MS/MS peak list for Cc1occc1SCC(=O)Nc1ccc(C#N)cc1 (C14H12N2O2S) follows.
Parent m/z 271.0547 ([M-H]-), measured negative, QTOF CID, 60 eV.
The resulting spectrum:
- MAJOR [> 30 %]: 117.0454,157.0401
- MODERATE [5–30 %]: 90.0346,97.9827,113.0064,115.0303,156.0328
- MINOR [≤ 5 %]: 110.9916,111.9984
